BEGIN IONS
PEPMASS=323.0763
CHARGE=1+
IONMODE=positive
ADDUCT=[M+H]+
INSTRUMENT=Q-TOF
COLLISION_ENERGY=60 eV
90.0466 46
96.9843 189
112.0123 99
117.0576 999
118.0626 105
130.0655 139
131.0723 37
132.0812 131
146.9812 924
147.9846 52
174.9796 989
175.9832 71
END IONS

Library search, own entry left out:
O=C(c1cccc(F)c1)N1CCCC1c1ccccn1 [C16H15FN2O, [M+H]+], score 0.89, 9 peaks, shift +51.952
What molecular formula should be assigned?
C16H13ClF2N2O
Ion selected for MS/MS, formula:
C16H14ClF2N2O+
Peak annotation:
146.9812 C6H2ClF2+, 132.0812 C9H10N+, 130.0655 C9H8N+, 117.0576 C8H7N+, 112.0123 C6H2F2+, 90.0466 C7H6+
Q: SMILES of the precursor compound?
O=C(c1cc(F)c(F)cc1Cl)N1CCCC1c1ccccn1
